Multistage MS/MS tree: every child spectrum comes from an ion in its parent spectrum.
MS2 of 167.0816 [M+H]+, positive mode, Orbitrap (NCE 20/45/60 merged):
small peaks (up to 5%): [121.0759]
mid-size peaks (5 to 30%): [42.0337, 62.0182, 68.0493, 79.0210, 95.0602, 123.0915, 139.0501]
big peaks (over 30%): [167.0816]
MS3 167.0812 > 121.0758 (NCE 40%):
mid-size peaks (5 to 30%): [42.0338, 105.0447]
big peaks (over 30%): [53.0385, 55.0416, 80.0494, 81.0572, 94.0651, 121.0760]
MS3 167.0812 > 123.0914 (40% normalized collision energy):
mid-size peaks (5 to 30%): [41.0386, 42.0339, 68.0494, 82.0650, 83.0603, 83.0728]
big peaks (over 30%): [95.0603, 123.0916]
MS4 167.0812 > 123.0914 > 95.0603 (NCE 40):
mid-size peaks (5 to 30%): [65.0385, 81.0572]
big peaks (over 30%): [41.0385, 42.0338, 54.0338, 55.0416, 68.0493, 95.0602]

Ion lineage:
C8H11N2O2+ -(CH2O2)-> C7H9N2+
C8H11N2O2+ -(CO2)-> C7H11N2+ -(C2H4)-> C5H7N2+
- Deduce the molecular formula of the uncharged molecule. C8H10N2O2
- What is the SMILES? Cn1nc2c(c1C(=O)O)CCC2
